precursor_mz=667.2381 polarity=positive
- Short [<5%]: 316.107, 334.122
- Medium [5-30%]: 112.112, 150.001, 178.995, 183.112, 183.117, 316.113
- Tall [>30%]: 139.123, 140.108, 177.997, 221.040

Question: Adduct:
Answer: [2M+H]+
Question: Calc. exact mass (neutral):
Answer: 333.1147
Question: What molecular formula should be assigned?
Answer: C16H19N3O3S
Question: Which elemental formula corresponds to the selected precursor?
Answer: C32H39N6O6S2+
Question: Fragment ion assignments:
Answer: 177.997 C8H4NO2S+, 140.108 C8H14NO+, 139.123 C8H15N2+
Question: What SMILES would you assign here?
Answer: O=C(NCCN1CCCCCC1=O)c1cnc(-c2ccco2)s1
Question: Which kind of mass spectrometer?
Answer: Bruker timsTOF Pro 2
Question: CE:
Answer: 60 eV
Question: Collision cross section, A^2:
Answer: 243.1
